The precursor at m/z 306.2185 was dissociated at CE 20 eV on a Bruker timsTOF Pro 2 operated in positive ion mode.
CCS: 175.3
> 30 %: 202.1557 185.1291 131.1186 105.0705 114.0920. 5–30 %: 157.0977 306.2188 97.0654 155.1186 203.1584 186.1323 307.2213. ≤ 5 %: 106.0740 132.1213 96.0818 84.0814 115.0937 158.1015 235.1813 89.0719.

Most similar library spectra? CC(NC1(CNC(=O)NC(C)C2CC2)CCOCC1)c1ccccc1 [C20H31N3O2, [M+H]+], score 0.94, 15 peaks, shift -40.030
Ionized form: [M+H]+
Provide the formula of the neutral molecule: C17H27N3O2
Assign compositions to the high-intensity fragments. 202.1557 C9H20N3O2+; 185.1291 C9H17N2O2+; 131.1186 C6H15N2O+; 114.0920 C6H12NO+; 105.0705 C8H9+
Groups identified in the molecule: secondary amine, urea, benzene ring
2D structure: CCNC(=O)NCC1(NC(C)c2ccccc2)CCOCC1
